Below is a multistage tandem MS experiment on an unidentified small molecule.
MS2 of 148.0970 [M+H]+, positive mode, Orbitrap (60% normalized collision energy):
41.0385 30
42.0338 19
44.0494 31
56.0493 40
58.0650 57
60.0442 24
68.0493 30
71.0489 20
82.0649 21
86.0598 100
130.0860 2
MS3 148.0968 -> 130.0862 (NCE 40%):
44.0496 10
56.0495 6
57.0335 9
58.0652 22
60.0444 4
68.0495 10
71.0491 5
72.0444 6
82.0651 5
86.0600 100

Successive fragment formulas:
C6H14NO3+ -(H2O)-> C6H12NO2+
FORMULA: C6H13NO3
SMILES: OCC1NCCC(O)C1O
NAME: Fagomine
REPORTED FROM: Morus alba, Castanospermum australe, among others
